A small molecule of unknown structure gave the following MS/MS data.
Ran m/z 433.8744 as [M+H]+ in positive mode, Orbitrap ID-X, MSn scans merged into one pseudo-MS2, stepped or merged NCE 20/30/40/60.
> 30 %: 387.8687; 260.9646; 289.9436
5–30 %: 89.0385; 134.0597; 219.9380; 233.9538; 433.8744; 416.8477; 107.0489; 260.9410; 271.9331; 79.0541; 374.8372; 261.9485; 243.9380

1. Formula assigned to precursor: C9H10I2NO3+
2. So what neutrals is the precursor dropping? CH2O2 (formic acid (or H2O + CO)) to 387.8687
3. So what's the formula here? C9H9I2NO3
4. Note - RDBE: 5
5. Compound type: Organic acids and derivatives > Carboxylic acids and derivatives
6. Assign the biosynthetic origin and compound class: Amino acids and Peptides > Small peptides
7. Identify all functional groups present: carboxylic acid; phenol; primary amine; benzene ring
8. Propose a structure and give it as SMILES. NC(Cc1cc(I)c(O)c(I)c1)C(=O)O
9. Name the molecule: 3,5-Diiodo-L-tyrosine
10. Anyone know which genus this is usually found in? Homo
